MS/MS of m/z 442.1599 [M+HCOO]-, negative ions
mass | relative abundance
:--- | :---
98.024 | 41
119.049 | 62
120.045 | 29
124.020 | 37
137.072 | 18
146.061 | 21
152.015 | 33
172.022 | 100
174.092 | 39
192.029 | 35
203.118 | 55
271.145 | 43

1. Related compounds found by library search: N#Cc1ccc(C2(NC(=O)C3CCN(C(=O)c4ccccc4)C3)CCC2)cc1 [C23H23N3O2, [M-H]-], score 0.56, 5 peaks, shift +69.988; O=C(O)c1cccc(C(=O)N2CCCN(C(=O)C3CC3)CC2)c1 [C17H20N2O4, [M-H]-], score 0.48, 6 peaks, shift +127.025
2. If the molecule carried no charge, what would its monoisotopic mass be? 397.1613
3. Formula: C19H22F3N3O3
4. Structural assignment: O=C(NC1CCN(C(=O)C2CC(=O)N(CC(F)(F)F)C2)CC1)c1ccccc1
5. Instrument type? Bruker timsTOF Pro 2
6. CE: 60 eV
7. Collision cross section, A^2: 212.9
